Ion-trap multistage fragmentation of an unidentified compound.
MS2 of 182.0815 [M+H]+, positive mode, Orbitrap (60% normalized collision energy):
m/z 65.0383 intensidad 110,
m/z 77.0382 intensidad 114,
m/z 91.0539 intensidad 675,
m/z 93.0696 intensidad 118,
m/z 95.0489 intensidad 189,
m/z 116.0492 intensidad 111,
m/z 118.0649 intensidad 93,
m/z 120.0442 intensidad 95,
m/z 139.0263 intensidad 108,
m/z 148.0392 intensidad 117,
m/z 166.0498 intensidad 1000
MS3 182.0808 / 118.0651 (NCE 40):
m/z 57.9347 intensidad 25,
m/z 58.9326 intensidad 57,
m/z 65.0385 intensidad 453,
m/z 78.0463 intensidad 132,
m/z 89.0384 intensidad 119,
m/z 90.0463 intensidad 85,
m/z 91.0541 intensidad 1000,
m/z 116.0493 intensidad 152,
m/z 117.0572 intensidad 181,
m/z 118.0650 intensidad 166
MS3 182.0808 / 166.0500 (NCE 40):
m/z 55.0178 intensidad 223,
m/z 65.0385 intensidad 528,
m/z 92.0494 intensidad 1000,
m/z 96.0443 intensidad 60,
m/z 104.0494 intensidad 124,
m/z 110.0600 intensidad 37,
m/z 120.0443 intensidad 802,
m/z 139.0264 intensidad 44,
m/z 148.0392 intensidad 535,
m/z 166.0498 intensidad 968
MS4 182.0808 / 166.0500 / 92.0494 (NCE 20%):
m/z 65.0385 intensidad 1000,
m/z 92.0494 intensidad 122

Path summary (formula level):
C9H12NO3+, minus CH4O3 gives C8H8N+
C9H12NO3+, minus CH4 gives C8H8NO3+, minus C2H2O3 gives C6H6N+
Formula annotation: C9H11NO3. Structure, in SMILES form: CC(C)c1cc(C(=O)O)cc(=O)[nH]1.
